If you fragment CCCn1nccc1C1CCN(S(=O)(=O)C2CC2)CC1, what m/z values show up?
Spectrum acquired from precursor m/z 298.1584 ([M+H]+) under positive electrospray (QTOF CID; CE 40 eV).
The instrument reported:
**high [> 30 %]** 95.0610 [C5H7N2+] 123.0825 135.0924 [C8H11N2+] 136.0879 137.1082 [C8H13N2+] 150.1036 [C8H12N3+] 151.1237 [C9H15N2+] 256.1123 [C11H18N3O2S+]
**mid [5–30 %]** 81.0456 [C4H5N2+] 84.0819 [C5H10N+] 109.0768 [C6H9N2+] 112.0222 [C5H6NS+] 121.0768 [C7H9N2+] 134.0277 [C4H8NO2S+] 134.0844 [C8H10N2+] 152.1213 164.1183 [C9H14N3+] 165.1394 [C10H17N2+] 192.1508 [C11H18N3+] 298.1589 [C14H24N3O2S+]
Ion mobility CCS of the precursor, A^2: 169.8
